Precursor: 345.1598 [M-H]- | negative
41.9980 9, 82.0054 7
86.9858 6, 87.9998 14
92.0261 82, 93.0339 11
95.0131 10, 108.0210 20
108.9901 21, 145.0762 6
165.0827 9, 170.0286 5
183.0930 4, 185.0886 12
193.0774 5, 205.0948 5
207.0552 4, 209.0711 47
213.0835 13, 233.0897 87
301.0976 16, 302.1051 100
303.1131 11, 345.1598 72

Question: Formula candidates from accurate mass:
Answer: C14H23F5N2O2 (-2.6 ppm), C22H22N2O2 (-3.0 ppm), C16H27ClN2O4 (+3.3 ppm), C15H27N2O5P (+3.8 ppm), C20H21F3N2 (+4.0 ppm); 25 CHNOPSFCl formulas within 5 ppm
Question: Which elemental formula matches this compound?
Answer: C22H22N2O2
Question: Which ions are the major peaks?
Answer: 302.1051 C19H14N2O2-, 209.0711 C13H9N2O-, 92.0261 C6H4O-
Question: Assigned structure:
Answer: CCCOc1cccc(C(=O)Nc2ccc(Cc3ccncc3)cc2)c1
Question: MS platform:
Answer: Orbitrap ID-X
Question: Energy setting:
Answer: NCE 45%
